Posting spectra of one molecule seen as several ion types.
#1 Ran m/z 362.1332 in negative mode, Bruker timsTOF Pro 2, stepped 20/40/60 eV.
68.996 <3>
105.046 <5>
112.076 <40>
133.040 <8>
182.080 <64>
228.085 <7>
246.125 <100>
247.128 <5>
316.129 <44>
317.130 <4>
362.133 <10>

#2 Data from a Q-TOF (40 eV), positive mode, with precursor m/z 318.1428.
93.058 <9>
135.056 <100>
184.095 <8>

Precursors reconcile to 317.1350 from 362.1332 as [M+HCOO]-, 317.1355 from 318.1428 as [M+H]+.
- Which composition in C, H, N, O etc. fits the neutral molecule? C14H18F3N3O2
- Which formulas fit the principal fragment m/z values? from the [M+HCOO]- precursor, 316.129 C14H17F3N3O2-, 246.125 C13H16N3O2-, 182.080 C7H11F3NO-, 133.040 C7H5N2O-, 112.076 C6H10NO-
- Write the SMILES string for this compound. O=C(NCc1cccnc1)N1CCC(C(O)C(F)(F)F)CC1
- Give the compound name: N-[(pyridin-3-yl)methyl]-4-(2,2,2-trifluoro-1-hydroxyethyl)piperidine-1-carboxamide
